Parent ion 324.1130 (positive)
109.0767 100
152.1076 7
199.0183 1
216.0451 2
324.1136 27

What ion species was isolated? [M+H]+
Anyone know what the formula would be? C13H17N5O3S
Functional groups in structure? amide; sulfonamide; pyridine; imidazole
Elucidated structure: CNS(=O)(=O)c1ccc(C(=O)NC(C)(C)c2ncc[nH]2)cn1
Compound: N-[2-(1H-imidazol-2-yl)propan-2-yl]-6-(methylsulfamoyl)pyridine-3-carboxamide
Instrument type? Bruker timsTOF Pro 2
Collision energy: 20 eV
Collision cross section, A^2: 184.6
